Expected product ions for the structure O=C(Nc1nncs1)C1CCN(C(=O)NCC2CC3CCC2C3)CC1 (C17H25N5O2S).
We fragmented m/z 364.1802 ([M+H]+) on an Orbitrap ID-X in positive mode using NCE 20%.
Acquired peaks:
30-100%: 364.180 / 112.076
5-30%: 239.060 / 213.081
0-5%: 263.176
